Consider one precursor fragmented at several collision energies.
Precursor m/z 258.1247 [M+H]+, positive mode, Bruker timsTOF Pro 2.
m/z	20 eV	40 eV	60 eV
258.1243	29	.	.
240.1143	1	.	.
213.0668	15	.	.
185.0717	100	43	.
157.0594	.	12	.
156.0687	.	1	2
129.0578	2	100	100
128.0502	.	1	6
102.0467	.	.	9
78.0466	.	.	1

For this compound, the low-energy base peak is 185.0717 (C11H9N2O+) and the high-energy base peak is 129.0578 (C9H7N+).
Fragment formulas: 213.0668 C12H9N2O2+; 185.0717 C11H9N2O+; 129.0578 C9H7N+
Candidate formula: C14H15N3O2
Annotation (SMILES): CCNC(=O)CNC(=O)c1ccnc2ccccc12
